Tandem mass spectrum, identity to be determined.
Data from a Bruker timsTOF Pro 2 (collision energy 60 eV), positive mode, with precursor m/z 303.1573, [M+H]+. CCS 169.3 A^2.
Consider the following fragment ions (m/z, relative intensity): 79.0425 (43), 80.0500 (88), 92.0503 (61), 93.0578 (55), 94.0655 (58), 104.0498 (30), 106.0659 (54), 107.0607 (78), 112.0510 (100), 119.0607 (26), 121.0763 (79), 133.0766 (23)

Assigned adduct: [M+H]+. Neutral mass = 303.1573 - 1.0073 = 302.1500 Da.
Accurate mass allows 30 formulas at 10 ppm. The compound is C14H18N6O2 (+3.0 ppm, 9 rings plus double bonds).
My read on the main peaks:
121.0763 C7H9N2+, loss of C7H10N4O2
112.0510 C4H6N3O+, loss of C10H13N3O
107.0607 C6H7N2+, loss of C8H12N4O2
106.0659 C7H8N+, loss of C7H11N5O2
94.0655 C6H8N+, loss of C8H11N5O2
93.0578 C6H7N+, loss of C8H12N5O2
92.0503 C6H6N+, loss of C8H13N5O2
80.0500 C5H6N+, loss of C9H13N5O2
79.0425 C5H5N+, loss of C9H14N5O2
Fragmentation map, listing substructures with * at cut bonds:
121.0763 *NCC(*)c1ccncc1
112.0510 *Cn1ncn(C)c1=O
106.0659 *CC(*)c1ccncc1
94.0655 *C(*)c1ccncc1
The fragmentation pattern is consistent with C1CN(C(=O)Cn2ncn(C)c2=O)C(c2ccncc2)CN1, formula C14H18N6O2.
